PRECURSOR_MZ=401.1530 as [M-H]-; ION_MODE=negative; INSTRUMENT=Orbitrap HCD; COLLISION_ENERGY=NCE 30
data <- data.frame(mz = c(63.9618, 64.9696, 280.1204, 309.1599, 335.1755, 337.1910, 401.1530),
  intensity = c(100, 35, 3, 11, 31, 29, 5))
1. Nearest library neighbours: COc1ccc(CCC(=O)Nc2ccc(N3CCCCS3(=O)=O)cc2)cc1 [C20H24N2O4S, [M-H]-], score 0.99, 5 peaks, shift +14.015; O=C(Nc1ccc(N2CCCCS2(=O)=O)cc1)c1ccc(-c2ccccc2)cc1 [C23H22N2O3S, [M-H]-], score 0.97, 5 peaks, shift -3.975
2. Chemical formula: C21H26N2O4S
3. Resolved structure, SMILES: CCCCOc1ccc(C(=O)Nc2ccc(N3CCCCS3(=O)=O)cc2)cc1
